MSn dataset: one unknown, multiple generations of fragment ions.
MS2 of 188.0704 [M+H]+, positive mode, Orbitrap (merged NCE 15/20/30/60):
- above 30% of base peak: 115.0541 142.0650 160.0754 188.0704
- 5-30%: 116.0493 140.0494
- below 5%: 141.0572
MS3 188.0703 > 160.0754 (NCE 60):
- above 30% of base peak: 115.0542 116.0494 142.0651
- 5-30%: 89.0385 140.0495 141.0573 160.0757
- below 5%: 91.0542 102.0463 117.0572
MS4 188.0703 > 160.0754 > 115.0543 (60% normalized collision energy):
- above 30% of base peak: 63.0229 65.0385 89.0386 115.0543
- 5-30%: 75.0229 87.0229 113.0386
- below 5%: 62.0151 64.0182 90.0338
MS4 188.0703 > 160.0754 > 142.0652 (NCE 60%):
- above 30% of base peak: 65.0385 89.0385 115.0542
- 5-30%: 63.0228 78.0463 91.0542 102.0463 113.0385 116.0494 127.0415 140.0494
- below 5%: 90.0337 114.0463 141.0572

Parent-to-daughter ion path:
C11H10NO2+ -(CO)-> C10H10NO+ -(CH3NO)-> C9H7+
C11H10NO2+ -(CO)-> C10H10NO+ -(H2O)-> C10H8N+
1. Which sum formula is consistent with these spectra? C11H9NO2
2. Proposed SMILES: Cc1ccc2nc(C(=O)O)ccc2c1
3. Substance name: 6-methylquinoline-2-carboxylic acid
